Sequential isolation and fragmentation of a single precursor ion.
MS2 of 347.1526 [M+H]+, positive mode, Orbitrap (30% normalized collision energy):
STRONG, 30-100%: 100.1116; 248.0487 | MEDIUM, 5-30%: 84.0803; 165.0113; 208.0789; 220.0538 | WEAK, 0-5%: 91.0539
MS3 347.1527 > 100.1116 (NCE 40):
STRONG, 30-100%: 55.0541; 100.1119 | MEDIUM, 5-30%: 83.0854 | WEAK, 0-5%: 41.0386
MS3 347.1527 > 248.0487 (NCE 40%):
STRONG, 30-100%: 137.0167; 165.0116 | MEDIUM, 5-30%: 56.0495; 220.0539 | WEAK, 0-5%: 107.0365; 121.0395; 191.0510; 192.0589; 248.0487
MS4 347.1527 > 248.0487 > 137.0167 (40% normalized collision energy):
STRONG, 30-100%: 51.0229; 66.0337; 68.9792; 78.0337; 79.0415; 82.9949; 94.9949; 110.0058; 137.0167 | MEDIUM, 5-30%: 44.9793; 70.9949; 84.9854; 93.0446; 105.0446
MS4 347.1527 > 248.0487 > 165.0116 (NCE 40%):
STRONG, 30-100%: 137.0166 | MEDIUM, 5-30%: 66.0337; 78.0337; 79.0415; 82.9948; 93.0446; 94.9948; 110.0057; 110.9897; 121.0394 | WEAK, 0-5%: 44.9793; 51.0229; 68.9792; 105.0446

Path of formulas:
C17H23N4O2S+ -(C11H9N3O2S)-> C6H14N+
C17H23N4O2S+ -(C6H13N)-> C11H10N3O2S+ -(C5H5NO2)-> C6H5N2S+
C17H23N4O2S+ -(C6H13N)-> C11H10N3O2S+ -(C4H5NO)-> C7H5N2OS+
Question: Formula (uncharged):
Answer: C17H22N4O2S
Question: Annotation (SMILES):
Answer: Oc1c(C(c2ccco2)N2CCCC(C)C2)sc2nc(CC)nn12
